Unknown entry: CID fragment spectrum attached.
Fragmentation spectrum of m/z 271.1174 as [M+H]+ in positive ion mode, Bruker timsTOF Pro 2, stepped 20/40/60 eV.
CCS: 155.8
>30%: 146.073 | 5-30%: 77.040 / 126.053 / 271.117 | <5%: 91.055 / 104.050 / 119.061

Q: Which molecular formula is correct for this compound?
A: C12H13F3N4
Q: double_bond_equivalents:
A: 7
Q: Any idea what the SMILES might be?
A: FC(F)(F)CCNCc1nncn1-c1ccccc1
